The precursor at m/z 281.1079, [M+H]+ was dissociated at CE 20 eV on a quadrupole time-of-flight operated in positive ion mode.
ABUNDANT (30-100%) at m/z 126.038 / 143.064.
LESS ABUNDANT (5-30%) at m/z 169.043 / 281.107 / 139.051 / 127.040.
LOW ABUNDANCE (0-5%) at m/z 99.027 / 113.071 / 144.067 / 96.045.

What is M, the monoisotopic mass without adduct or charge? 280.0994. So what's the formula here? C12H16N4O2S. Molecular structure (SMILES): C(NC(=O)Nc1c(C)noc1C)c1ncc(CC)s1.
